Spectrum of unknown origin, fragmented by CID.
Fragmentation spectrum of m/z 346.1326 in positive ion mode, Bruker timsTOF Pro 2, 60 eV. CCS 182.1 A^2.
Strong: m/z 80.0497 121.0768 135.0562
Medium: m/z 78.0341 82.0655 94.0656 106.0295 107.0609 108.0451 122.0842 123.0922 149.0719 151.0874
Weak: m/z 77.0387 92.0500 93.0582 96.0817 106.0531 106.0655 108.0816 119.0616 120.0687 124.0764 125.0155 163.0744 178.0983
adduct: [M+H]+
formula: C18H20ClN3O2
smiles: CN(C)c1ccc(C(=O)N2CCOC(c3ccc(Cl)cc3)C2)cn1
